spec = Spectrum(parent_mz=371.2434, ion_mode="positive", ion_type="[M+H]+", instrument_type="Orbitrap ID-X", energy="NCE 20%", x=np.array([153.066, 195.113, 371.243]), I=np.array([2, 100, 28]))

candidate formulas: C21H38OS2 (-0.8 ppm), C21H30N4O2 (-2.0 ppm), C14H30N10S (-3.9 ppm); 20 CHNOPSFCl formulas within 5 ppm
formula: C21H30N4O2
precursor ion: C21H31N4O2+
smiles: CCCOc1nn(CCC)cc1C(=O)N1CCN(Cc2ccccc2)CC1
